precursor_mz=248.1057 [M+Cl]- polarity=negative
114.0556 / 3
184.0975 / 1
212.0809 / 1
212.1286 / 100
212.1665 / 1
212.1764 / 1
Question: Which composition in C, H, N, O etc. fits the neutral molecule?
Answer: C11H19NO3
Question: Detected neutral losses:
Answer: ClH (hydrogen chloride) to 212.1286
Question: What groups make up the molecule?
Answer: carboxylic acid; amide
Question: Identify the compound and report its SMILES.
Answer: CC(C)C(C)C(=O)NC1(C(=O)O)CCC1
Question: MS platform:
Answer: Orbitrap ID-X
Question: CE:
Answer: NCE 20
